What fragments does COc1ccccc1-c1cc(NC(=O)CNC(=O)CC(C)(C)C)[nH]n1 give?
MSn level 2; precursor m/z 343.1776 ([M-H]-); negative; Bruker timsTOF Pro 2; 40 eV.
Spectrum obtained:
picco 173.0591 int. 0.74, picco 188.0827 int. 1.00, picco 200.0479 int. 0.43
picco 230.0856 int. 0.03, picco 245.1048 int. 0.67
